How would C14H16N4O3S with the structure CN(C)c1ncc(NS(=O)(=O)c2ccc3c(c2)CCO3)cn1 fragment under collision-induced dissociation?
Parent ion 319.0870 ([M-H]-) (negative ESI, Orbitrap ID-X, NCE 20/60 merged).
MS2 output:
S [30-100%]: 183.0113 [C8H7O3S-], 319.0869 [C14H15N4O3S-]
M [5-30%]: 119.0496 [C8H7O-], 137.0825 [C6H9N4-]
W [0-5%]: 63.9619 [O2S-], 122.0592 [C5H6N4-], 144.0448, 198.0665, 239.0929, 303.0549 [C13H11N4O3S-]
